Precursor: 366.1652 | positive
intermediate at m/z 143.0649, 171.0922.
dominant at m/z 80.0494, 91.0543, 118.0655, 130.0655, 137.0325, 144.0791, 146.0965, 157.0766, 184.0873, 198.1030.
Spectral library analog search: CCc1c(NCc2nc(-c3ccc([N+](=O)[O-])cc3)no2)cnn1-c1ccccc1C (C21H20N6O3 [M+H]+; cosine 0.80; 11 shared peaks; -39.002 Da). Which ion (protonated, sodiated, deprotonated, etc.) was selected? [M+H]+. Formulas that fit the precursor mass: C16H18F3N7 (+0.9 ppm), C12H23F4N3O5 (+1.5 ppm), C16H23F4N3S (+8.3 ppm), C16H32NO2PS2 (-9.0 ppm), C17H32ClNOS2 (-9.5 ppm); 72 CHNOPSFCl formulas within 10 ppm. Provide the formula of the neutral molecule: C16H18F3N7. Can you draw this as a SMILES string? CCc1c(NCc2nnnn2CC(F)(F)F)cnn1-c1ccccc1C. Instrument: Bruker timsTOF Pro 2. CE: 60 eV. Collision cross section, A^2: 180.3.
